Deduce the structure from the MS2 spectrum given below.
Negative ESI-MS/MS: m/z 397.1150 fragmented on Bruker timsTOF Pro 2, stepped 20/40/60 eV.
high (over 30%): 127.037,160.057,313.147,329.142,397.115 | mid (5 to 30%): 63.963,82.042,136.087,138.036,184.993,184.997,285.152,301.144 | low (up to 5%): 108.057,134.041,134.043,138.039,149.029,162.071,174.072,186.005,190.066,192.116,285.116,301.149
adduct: [M-H]-
neutral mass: 398.1224
fragments: 136.087 C7H10N3-; 127.037 C7H5F2-; 63.963 O2S-
formula: C17H20F2N4O3S
rdbe: 9
smiles: CCn1nccc1N1CCCC(NS(=O)(=O)Cc2c(F)cccc2F)C1=O
